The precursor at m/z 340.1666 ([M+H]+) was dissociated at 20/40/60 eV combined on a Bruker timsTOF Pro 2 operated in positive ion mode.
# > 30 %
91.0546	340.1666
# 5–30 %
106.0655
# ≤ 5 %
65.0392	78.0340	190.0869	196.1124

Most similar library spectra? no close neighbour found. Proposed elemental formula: C19H21N3O3. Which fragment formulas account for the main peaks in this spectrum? 106.0655 C7H8N+; 91.0546 C7H7+. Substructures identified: amide; lactam; benzene ring; pyridine; morpholine. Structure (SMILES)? O=C(NCCc1ccccn1)C1COCC(=O)N1Cc1ccccc1.
